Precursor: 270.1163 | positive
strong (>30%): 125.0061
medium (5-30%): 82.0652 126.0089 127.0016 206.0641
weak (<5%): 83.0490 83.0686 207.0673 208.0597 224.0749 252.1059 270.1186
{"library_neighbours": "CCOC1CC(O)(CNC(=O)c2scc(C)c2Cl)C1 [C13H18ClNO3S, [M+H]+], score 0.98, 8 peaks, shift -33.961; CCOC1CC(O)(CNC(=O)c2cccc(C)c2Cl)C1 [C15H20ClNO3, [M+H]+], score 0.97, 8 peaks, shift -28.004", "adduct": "[M+H]+", "formula": "C13H19NO3S", "rdbe": "5", "smiles": "CCOC1CC(O)(CNC(=O)c2ccc(C)s2)C1", "name": "N-[(3-ethoxy-1-hydroxycyclobutyl)methyl]-5-methylthiophene-2-carboxamide", "instrument": "Bruker timsTOF Pro 2", "collision_energy": "20 eV", "ccs": "161.2"}
